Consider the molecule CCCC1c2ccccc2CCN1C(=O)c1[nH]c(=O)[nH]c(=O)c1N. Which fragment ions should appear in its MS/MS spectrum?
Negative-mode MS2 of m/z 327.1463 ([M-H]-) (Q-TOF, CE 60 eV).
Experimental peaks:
81.033; 14
81.993; 31
82.017; 100
83.026; 58
108.020; 39
124.021; 15
125.022; 43
126.032; 79
126.036; 27
153.065; 9
183.064; 11
Ion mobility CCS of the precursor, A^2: 180.8
